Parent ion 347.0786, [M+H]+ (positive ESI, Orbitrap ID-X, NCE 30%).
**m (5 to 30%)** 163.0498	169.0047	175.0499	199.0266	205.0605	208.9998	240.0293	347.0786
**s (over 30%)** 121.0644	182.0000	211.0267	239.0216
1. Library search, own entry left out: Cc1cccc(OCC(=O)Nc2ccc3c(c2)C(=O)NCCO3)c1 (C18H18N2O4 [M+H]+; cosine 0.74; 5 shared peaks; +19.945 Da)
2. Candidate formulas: C17H15ClN2O4 (-2.1 ppm), C16H15FN4S2 (-2.6 ppm), C18H10F4N2O (-4.6 ppm); 54 CHNOPSFCl formulas within 5 ppm
3. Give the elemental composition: C17H15ClN2O4
4. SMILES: Cc1ccc(OCC(=O)NN=Cc2cc3c(cc2Cl)OCO3)cc1
